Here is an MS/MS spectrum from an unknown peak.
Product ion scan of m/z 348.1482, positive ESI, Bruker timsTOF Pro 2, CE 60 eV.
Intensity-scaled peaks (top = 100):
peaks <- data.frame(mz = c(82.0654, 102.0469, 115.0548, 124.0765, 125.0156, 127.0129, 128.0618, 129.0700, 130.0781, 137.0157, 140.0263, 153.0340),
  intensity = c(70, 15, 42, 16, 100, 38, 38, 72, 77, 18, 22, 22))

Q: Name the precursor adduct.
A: [M+H]+
Q: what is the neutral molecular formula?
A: C18H22ClN3O2
Q: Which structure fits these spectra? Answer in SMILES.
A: Cc1noc(C)c1CCNC(=O)NCC1(c2cccc(Cl)c2)CC1
